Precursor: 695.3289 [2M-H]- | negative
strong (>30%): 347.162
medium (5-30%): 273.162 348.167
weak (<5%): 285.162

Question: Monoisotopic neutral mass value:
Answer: 348.1685
Question: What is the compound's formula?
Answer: C18H24N2O5
Question: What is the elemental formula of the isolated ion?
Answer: C36H47N4O10-
Question: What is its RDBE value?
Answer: 8
Question: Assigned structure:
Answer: COCc1ccc(C(=O)N2CCN(C3(C(=O)O)CCOC3)CC2)cc1
Question: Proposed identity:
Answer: 3-{4-[4-(methoxymethyl)benzoyl]piperazin-1-yl}oxolane-3-carboxylic acid
Question: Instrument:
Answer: Bruker timsTOF Pro 2
Question: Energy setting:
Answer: 40 eV
Question: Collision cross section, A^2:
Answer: 264.0
